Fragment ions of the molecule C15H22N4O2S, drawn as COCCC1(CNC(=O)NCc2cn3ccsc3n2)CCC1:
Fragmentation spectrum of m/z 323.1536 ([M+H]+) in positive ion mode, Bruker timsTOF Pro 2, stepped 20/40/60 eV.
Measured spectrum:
Strong, over 30%: 137.018 [C6H5N2S+]
Medium, 5 to 30%: 180.024 [C7H6N3OS+], 154.044 [C6H8N3S+], 111.002
Weak, up to 5%: 323.154 [C15H23N4O2S+], 144.139 [C8H18NO+], 95.086 [C7H11+]
